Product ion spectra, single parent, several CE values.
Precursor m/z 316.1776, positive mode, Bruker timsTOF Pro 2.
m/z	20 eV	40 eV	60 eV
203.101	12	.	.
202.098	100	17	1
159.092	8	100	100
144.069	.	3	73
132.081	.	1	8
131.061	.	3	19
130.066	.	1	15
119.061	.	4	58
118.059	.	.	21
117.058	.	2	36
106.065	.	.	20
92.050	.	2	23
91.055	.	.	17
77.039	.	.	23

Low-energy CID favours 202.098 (C11H12N3O+), whereas high-energy CID favours 159.092 (C10H11N2+).
{"adduct": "[M+H]+", "fragments": "202.098 C11H12N3O+; 159.092 C10H11N2+; 144.069 C9H8N2+; 131.061 C8H7N2+; 130.066 C9H8N+; 119.061 C7H7N2+; 77.039 C6H5+", "formula": "C16H21N5O2", "smiles": "CCN1CN(C(=O)NCCc2nn(C)c3ccccc23)CC1=O"}
